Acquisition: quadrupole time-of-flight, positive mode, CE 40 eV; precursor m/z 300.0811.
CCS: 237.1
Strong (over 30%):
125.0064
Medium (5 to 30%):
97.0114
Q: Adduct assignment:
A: [M+H]+
Q: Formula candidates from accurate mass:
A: C9H12F3N3O5 (+3.1 ppm), C15H13N3O2S (+3.3 ppm), C9H13ClF3N5O (-7.5 ppm); 49 CHNOPSFCl formulas within 10 ppm
Q: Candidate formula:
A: C15H13N3O2S
Q: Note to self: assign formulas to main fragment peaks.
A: 97.0114 C5H5S+
Q: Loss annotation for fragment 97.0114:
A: C10H9N3O2
Q: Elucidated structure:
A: c1scc(C)c1-c1nc(-c2ccc(NC(C)=O)cc2)no1
